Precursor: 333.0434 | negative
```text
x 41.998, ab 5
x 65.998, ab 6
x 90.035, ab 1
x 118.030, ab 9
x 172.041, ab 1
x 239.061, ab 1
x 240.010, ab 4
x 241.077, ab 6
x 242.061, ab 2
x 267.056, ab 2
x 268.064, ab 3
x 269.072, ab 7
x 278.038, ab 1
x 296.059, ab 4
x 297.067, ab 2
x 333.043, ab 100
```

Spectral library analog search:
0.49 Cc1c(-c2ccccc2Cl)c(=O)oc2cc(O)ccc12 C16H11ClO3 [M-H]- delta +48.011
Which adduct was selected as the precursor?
[M-H]-
Mass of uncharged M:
334.0509
Possible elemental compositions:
C10H7FN10OS (-0.7 ppm), C19H11ClN2O2 (-0.7 ppm), C8H16ClFN4O5S (-2.2 ppm), C13H6N10S (+2.7 ppm); 53 CHNOPSFCl formulas within 5 ppm
Write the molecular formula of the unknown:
C19H11ClN2O2
Which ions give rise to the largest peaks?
269.072 C18H9N2O-, 241.077 C17H9N2-, 41.998 CNO-
To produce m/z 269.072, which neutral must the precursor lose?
CHClO
Structure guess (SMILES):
N#Cc1c(-c2ccccc2Cl)c2c([nH]c1=O)-c1ccccc1OC2
Name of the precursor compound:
4-(2-chlorophenyl)-2-oxo-1,5-dihydro-2H-chromeno[4,3-b]pyridine-3-carbonitrile
Instrument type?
Orbitrap ID-X, MSn scans merged into one pseudo-MS2
CE:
merged NCE 20/40/60
